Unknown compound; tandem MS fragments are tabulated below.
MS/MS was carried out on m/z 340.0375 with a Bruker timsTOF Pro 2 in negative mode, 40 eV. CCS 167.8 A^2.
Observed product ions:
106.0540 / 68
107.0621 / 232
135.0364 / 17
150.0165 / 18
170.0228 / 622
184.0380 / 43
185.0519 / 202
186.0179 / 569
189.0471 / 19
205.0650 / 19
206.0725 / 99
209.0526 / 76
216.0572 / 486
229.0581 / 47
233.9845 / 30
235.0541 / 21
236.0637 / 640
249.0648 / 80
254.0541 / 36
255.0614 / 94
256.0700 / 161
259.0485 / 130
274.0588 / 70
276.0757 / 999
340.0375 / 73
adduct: [M-H]-
formula: C14H10F3N3O2S
smiles: Cc1cnccc1NS(=O)(=O)c1ccc(C#N)c(C(F)(F)F)c1
